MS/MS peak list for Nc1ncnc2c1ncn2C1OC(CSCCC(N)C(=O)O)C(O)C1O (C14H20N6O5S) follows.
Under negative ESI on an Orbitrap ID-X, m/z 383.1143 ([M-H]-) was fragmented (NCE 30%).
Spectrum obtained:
Faint	176.038, 86.990, 248.059, 74.990 [C2H3OS-], 71.013 [C3H3O2-]
Moderate	188.038, 383.113 [C14H19N6O5S-]
Intense	134.046
